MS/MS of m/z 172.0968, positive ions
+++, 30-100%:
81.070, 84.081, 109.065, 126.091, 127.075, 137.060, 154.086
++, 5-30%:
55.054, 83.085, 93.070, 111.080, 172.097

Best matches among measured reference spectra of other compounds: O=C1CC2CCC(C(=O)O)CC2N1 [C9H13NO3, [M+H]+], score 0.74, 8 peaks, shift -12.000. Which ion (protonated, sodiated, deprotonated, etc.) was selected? [M+H]+. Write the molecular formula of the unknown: C8H13NO3. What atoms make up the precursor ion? C8H14NO3+. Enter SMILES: CC1(CCC(=O)O)CCC(=O)N1. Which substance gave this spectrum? 3-(2-methyl-5-oxopyrrolidin-2-yl)propanoic acid. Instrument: Orbitrap ID-X. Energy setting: 30% (normalized).
